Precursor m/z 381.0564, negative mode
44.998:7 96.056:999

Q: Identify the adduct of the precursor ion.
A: [M+HCOO]-
Q: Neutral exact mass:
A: 336.0586
Q: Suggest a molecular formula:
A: C14H17BrN4O
Q: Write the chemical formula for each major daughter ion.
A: 96.056 C4H6N3-
Q: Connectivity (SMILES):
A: Cc1nc(C)n(CC(C)C(=O)Nc2ccc(Br)cc2)n1
Q: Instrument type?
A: Orbitrap ID-X
Q: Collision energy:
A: 60% (normalized)
